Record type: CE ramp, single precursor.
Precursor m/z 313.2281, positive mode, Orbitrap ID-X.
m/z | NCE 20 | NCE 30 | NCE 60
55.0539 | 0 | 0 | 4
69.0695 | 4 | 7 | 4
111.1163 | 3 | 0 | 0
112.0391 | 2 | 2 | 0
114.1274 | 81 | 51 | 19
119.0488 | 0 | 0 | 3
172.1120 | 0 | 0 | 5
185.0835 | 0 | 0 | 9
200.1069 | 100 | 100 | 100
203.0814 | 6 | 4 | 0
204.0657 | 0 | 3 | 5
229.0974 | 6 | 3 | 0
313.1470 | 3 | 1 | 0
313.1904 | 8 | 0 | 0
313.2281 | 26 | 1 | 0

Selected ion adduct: [M+H]+. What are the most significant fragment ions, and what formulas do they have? 200.1069 C13H14NO+, 114.1274 C7H16N+. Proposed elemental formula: C20H28N2O. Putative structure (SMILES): CCc1ccc2[nH]c(C)c(CN3CCCCC3CC)c(=O)c2c1.
